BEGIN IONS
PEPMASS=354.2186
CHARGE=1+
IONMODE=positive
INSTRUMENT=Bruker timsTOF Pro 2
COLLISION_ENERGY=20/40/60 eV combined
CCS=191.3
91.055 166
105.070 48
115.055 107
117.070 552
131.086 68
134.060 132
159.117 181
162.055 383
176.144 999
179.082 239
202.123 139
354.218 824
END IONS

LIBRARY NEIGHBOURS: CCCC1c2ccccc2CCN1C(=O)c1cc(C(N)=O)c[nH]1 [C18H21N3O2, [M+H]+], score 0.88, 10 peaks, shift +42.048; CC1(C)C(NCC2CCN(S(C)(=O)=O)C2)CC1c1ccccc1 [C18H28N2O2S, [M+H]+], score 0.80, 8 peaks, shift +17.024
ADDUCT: [M+H]+
NEUTRAL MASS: 353.2103
CANDIDATE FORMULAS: C21H27N3O2 (+2.8 ppm), C18H31ClF3N (+4.6 ppm), C16H27F4N3O (+6.5 ppm); 31 CHNOPSFCl formulas within 10 ppm
FORMULA: C21H27N3O2
FRAGMENTS: 179.082 C9H11N2O2+, 176.144 C12H18N+, 162.055 C9H8NO2+, 159.117 C12H15+, 117.070 C9H9+
NAME: 5-(2,5-dimethyl-3-phenylpyrrolidine-1-carbonyl)-4-ethyl-2-methyl-1H-pyrrole-3-carboxamide
SMILES: CCc1c(C(=O)N2C(C)CC(c3ccccc3)C2C)[nH]c(C)c1C(N)=O
